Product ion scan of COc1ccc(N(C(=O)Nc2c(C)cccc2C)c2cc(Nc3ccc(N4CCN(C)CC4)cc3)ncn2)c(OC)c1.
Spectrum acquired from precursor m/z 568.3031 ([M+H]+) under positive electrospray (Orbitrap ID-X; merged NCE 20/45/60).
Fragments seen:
70.0651 : 13.6
95.0492 : 11.1
131.0856 : 9.9
161.0474 : 17.2
176.0711 : 45.0
183.0807 : 21.3
184.0841 : 10.5
214.1344 : 42.6
377.1983 : 43.6
388.2017 : 9.6
421.2361 : 100.0
568.3040 : 42.3
